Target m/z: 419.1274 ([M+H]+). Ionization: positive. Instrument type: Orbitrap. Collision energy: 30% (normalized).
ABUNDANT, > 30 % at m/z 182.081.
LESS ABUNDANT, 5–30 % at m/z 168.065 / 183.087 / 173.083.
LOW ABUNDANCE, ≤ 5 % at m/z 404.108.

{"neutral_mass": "418.1199", "candidate_formulas": "C20H22N2O6S (+0.6 ppm), C22H24Cl2N2O2 (-3.3 ppm), C11H23ClN6O9 (-3.3 ppm), C16H16ClFN10O (+4.8 ppm); 109 CHNOPSFCl formulas within 5 ppm", "formula": "C20H22N2O6S", "smiles": "COc1cc(NS(=O)(=O)c2ccc(-c3c(C)noc3C)cc2)cc(OC)c1OC", "name": "4-(3,5-DIMETHYL-1,2-OXAZOL-4-YL)-N-(3,4,5-TRIMETHOXYPHENYL)BENZENE-1-SULFONAMIDE"}
